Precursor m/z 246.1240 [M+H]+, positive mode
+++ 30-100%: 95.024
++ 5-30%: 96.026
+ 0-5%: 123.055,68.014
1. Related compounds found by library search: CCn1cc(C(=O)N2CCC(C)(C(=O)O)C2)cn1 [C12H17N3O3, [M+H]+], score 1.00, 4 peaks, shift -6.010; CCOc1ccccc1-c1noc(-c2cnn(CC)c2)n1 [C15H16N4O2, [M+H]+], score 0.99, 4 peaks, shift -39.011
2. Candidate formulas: C13H15N3O2 (+1.2 ppm), C8H18F3N3S (-2.6 ppm), C10H16FN3O3 (-3.5 ppm), C12H20ClNO2 (-6.3 ppm), C8H15F4N3O (+6.5 ppm); 10 CHNOPSFCl formulas within 10 ppm
3. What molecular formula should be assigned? C13H15N3O2
4. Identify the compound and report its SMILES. CCn1cc(C(=O)Nc2ccc(C)c(O)c2)cn1
5. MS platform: Bruker timsTOF Pro 2
6. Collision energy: 60 eV
7. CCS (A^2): 158.5
